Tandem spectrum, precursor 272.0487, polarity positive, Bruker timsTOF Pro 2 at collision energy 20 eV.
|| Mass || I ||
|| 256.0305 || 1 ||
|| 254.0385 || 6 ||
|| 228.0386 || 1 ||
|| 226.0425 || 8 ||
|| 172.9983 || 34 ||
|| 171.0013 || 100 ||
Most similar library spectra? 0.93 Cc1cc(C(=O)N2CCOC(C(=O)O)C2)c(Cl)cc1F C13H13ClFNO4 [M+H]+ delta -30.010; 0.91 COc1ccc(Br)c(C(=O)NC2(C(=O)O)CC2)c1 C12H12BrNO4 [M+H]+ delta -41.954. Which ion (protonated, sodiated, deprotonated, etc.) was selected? [M+H]+. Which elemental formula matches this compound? C12H11ClFNO3. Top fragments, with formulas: 254.0385 C12H10ClFNO2+; 226.0425 C11H10ClFNO+; 171.0013 C8H5ClFO+. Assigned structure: Cc1cc(C(=O)NC2(C(=O)O)CC2)c(Cl)cc1F.
